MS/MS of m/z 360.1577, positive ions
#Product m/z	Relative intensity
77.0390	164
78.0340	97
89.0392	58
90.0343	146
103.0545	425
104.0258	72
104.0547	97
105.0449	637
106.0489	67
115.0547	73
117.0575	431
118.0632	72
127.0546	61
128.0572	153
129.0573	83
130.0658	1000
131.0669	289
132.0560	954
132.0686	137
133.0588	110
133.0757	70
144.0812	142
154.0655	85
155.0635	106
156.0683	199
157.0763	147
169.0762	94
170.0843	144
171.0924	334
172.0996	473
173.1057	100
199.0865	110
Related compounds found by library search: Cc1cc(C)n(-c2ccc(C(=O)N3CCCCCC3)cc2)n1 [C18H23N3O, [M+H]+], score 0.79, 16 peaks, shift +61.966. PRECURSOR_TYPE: [M+H]+. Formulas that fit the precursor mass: C19H17N7O (+2.7 ppm), C11H21F4N7S (-3.1 ppm), C10H24Cl2FN9 (-3.2 ppm), C13H24F3N3O3S (+3.8 ppm); 64 CHNOPSFCl formulas within 10 ppm. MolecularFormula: C19H17N7O. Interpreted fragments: 172.0996 C11H12N2+; 171.0924 C11H11N2+; 157.0763 C10H9N2+; 156.0683 C10H8N2+; 77.0390 C6H5+. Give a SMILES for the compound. Cc1cc(C)n(-c2ccc(C(=O)Nc3ccc(-n4cnnn4)cc3)cc2)n1. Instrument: Bruker timsTOF Pro 2. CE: 60 eV. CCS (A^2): 179.8.
